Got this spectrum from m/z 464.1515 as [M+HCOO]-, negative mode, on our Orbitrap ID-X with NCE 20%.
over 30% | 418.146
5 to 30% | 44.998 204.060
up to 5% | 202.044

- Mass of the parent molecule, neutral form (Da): 419.1528
- Top-ranked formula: C21H21N7OS
- Ion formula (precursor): C22H22N7O3S-
- Assign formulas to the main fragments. 418.146 C21H20N7OS-, 204.060 C10H10N3S-, 202.044 C10H8N3S-
- Double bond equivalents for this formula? 15
- What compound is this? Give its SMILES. O=C(NCc1cccc(Cn2cncn2)c1)C1CCCN1c1ncnc2sccc12
